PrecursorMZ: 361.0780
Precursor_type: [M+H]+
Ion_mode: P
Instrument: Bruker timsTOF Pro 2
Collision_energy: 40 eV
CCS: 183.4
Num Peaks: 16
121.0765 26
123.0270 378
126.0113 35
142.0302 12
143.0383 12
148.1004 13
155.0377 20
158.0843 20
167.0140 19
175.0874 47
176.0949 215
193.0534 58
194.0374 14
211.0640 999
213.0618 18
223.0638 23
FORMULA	C18H17ClN2O2S
SMILES	O=C(CSc1ccccc1)Nc1cc(N2CCCC2=O)ccc1Cl
